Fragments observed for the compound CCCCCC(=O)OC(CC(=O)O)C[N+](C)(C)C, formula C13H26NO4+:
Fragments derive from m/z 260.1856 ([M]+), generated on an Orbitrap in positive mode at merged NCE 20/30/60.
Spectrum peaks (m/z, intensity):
mass/charge	Intensity
57.0334	5
60.0807	10
71.0854	3
85.0282	100
99.0803	3
144.1019	2
201.1122	13
260.1858	25
